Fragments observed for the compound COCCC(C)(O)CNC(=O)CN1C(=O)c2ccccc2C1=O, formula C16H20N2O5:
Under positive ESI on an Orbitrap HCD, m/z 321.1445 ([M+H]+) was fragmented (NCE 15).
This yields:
84.080=40%
116.107=3%
160.039=19%
188.034=7%
271.108=57%
303.134=100%
321.144=3%
